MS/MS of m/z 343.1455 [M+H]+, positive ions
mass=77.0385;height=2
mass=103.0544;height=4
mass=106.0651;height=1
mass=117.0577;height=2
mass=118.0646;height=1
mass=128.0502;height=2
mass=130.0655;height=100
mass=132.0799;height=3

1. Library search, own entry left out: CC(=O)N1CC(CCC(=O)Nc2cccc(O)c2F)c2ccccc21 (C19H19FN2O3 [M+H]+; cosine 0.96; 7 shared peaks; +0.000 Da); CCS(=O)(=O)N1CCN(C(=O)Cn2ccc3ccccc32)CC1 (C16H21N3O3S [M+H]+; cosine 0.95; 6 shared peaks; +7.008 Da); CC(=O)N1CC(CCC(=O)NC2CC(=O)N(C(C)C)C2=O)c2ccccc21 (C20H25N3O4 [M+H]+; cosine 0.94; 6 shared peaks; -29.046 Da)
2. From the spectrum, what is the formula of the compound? C19H19FN2O3
3. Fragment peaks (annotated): 132.0799 C9H10N+; 130.0655 C9H8N+; 103.0544 C8H7+
4. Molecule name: 3-(1-acetyl-2,3-dihydro-1H-indol-3-yl)-N-(5-fluoro-2-hydroxyphenyl)propanamide
5. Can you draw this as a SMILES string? CC(=O)N1CC(CCC(=O)Nc2cc(F)ccc2O)c2ccccc21
6. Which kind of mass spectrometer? Bruker timsTOF Pro 2
7. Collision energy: 60 eV
8. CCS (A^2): 174.4
